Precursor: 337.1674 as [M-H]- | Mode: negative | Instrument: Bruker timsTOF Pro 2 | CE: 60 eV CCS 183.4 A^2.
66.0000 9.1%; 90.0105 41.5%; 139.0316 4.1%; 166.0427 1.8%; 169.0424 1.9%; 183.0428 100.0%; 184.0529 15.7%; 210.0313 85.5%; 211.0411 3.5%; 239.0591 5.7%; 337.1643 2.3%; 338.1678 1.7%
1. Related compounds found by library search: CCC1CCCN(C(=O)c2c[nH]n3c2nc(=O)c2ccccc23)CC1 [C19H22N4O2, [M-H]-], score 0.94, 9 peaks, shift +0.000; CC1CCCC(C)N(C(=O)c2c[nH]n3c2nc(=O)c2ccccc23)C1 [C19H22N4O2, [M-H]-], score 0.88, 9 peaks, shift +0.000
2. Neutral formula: C19H22N4O2
3. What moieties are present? amide, benzene ring, pyrazole, pyrimidine
4. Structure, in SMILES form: c12nc(=O)c3ccccc3n1[nH]cc2C(=O)N1CCCC(C)(C)CC1
